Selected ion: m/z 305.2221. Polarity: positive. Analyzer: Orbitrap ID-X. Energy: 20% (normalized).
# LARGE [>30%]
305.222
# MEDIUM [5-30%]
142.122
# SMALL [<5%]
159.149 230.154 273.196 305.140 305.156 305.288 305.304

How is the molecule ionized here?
[M+H]+
MONOISOTOPIC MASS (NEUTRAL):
304.2151
Can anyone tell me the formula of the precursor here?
C18H29N2O2+
Top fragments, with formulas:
142.122 C8H16NO+
Calculated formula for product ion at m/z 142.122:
C8H16NO+
For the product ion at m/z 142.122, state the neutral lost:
C10H13NO
Formula:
C18H28N2O2
What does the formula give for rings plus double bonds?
6
Identify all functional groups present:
amide; methoxy; tertiary amine; benzene ring; piperidine
What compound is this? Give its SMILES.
COCCN1CCC(NC(=O)CCCc2ccccc2)CC1
